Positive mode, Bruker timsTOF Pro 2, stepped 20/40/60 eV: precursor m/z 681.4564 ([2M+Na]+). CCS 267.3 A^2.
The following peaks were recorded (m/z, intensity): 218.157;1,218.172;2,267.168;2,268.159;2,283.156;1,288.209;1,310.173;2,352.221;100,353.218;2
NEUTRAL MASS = 329.2328
PRECURSOR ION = C34H54N14Na+
FRAGMENTS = 352.221 C17H27N7Na+
FORMULA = C17H27N7
RDBE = 8
GROUPS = tertiary amine; pyridine; pyrrolidine
SMILES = CC(C)n1nnnc1CN(C)CC1CCN(C)C1c1cccnc1
